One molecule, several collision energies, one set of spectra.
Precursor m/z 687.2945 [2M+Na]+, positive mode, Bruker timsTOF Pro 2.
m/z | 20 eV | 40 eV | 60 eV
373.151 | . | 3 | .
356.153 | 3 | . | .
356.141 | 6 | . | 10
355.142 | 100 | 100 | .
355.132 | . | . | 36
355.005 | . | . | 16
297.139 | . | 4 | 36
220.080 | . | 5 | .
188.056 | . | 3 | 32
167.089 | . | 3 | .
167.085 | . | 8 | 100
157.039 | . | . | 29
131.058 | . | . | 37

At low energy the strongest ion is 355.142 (C21H20N2NaO2+), but at high energy 167.085 (C13H11+) outgrows it.
Question: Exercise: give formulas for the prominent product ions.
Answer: 355.142 C21H20N2NaO2+, 297.139 C21H17N2+, 188.056 C8H9N2NaO2+, 167.085 C13H11+, 157.039 C9H5N2O+, 131.058 C6H8N2Na+
Question: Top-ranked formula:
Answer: C21H20N2O2
Question: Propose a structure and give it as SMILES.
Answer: Cc1ccnc(NC(=O)COC(c2ccccc2)c2ccccc2)c1
